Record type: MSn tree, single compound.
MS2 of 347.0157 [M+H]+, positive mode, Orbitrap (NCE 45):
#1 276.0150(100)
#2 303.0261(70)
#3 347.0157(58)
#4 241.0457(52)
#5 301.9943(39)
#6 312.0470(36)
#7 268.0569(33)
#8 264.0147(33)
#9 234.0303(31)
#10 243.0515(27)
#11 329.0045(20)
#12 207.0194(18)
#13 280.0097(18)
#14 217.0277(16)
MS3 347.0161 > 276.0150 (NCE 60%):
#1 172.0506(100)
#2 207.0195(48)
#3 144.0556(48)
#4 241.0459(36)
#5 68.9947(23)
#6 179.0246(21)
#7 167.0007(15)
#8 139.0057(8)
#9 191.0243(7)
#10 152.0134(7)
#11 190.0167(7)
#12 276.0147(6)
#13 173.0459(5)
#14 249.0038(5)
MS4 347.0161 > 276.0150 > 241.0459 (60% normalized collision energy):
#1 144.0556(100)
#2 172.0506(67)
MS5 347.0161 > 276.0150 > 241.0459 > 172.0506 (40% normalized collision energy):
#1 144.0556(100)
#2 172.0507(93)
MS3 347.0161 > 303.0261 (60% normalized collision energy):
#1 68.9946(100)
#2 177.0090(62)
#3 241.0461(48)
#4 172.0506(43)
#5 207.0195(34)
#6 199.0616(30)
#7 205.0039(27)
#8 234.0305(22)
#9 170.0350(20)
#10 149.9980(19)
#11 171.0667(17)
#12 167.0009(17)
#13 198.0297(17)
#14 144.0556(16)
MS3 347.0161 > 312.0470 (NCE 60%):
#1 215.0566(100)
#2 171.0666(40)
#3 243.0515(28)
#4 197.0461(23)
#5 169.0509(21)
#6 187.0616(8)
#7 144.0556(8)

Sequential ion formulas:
C12H7ClF3N4O3+ -(CO2)-> C11H7ClF3N4O+
C12H7ClF3N4O3+ -(Cl)-> C12H7F3N4O3+
FORMULA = C12H6ClF3N4O3
SMILES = O=C(O)c1cnn(-c2nc3cc(OC(F)(F)F)c(Cl)cc3[nH]2)c1
